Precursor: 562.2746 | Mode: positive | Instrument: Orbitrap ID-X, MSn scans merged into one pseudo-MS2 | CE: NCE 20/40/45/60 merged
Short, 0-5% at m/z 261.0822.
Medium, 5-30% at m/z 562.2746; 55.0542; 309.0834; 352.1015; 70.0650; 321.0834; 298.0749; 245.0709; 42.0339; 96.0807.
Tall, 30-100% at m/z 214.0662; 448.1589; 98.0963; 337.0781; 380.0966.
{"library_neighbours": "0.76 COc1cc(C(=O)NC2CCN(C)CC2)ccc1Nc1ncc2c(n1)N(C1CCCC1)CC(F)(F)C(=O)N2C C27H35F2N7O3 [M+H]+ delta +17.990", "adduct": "[M+H]+", "neutral_mass": "561.2675", "formula": "C27H34F3N7O3", "fragments": "448.1589 C21H21F3N5O3+; 380.0966 C16H13F3N5O3+; 214.0662 C13H9FNO+; 98.0963 C6H12N+; 55.0542 C4H7+", "smiles": "COc1cc(C(=O)NC2CCN(C)CC2)c(F)cc1Nc1ncc2c(n1)N(C1CCCC1)CC(F)(F)C(=O)N2C"}
